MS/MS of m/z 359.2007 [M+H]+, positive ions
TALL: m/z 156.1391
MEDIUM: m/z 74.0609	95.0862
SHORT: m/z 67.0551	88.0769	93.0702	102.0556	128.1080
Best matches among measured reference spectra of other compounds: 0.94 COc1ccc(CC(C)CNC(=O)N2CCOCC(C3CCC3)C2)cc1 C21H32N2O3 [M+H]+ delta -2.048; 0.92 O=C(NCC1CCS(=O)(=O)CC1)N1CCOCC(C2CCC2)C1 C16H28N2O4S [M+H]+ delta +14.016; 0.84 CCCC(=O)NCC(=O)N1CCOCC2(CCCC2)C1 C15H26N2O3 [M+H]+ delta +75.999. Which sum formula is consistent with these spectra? C17H30N2O4S. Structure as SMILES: O=C(NCCC1CCS(=O)(=O)CC1)N1CCOCC(C2CCC2)C1. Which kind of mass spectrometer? Bruker timsTOF Pro 2. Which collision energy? 40 eV. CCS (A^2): 179.4.
